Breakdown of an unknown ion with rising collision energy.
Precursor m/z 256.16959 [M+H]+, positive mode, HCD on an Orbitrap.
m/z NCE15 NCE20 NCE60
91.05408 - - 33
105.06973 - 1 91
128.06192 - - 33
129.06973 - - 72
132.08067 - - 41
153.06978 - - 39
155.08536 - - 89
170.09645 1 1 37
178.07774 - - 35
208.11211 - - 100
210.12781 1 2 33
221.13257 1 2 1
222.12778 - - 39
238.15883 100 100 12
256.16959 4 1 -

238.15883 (C17H20N+) rules the low-energy spectrum, and 208.11211 (C15H14N+) rules the high-energy one.
Formula	C17H21NO
Name	UNII-3I7Q54OZV9
Smiles	Cc1cccc(C#CC2(O)CCCC3NCCC32)c1
